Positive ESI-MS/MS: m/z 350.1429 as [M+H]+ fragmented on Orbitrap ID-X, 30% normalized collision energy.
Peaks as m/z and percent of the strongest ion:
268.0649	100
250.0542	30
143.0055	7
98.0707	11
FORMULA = C18H21ClFN3O
SMILES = n1(C2CCCCC2)nc(C)cc1NC(=O)Cc1ccc(F)c(Cl)c1
